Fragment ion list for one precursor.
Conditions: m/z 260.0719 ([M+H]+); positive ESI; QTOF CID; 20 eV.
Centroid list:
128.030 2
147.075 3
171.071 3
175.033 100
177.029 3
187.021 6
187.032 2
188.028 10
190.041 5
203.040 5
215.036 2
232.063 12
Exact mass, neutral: 259.0640. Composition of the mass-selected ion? C10H10N7S+. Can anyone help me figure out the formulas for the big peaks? 188.028 C9H6N3S+; 175.033 C9H7N2S+. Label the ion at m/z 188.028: C9H6N3S+. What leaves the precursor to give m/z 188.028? CH4N4. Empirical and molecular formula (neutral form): C10H9N7S. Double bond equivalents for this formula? 10. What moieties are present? pyridine, thiazole. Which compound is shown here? N-{[2-(pyridin-2-yl)-1,3-thiazol-4-yl]methyl}-1H-1,2,3,4-tetrazol-5-amine. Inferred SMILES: c1ccc(-c2nc(CNc3nnn[nH]3)cs2)nc1.
